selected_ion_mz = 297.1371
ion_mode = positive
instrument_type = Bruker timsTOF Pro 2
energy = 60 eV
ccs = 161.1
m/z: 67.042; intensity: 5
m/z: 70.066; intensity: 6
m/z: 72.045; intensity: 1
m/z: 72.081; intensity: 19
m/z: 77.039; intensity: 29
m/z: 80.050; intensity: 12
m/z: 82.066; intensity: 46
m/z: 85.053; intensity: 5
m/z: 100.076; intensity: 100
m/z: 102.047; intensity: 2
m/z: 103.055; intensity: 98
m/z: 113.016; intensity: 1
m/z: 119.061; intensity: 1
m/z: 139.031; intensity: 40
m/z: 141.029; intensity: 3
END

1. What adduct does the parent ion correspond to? [M+H]+
2. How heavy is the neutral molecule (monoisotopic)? 296.1292
3. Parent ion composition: C15H22ClN2O2+
4. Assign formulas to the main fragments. 139.031 C8H8Cl+; 103.055 C8H7+; 100.076 C5H10NO+; 82.066 C5H8N+; 80.050 C5H6N+; 77.039 C6H5+; 72.081 C4H10N+; 70.066 C4H8N+
5. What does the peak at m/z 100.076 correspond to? C5H10NO+
6. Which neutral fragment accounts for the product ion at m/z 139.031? C7H14N2O2
7. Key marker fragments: 77.039 = phenyl
8. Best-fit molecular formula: C15H21ClN2O2
9. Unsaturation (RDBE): 6
10. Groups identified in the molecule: amide; secondary amine; benzene ring; morpholine; aryl chloride
11. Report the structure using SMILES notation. CC1OCCNC1C(=O)N(C)CCc1ccc(Cl)cc1
12. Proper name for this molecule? (2R,3S)-N-[2-(4-chlorophenyl)ethyl]-N,2-dimethylmorpholine-3-carboxamide
